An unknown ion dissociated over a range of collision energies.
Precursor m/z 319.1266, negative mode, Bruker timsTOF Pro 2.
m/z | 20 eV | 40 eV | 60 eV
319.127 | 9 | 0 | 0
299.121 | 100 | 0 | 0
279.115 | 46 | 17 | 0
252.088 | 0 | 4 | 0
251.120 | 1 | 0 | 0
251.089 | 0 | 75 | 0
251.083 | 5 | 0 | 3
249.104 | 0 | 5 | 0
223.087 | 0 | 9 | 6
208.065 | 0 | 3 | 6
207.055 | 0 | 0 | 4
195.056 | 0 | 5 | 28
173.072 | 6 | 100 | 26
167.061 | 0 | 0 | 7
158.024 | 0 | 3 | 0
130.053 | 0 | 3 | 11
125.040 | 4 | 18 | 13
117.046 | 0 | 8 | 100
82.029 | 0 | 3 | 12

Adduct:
[M-H]-
Assign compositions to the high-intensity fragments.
299.121 C17H16FN2O2-, 279.115 C17H15N2O2-, 195.056 C12H7N2O-, 173.072 C10H9N2O-, 130.053 C8H6N2-, 82.029 C4H4NO-
Deduce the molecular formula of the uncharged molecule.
C17H18F2N2O2
What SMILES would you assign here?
FC1(F)CCCC1CC(=O)Nc1cccc(-c2nc(C)co2)c1
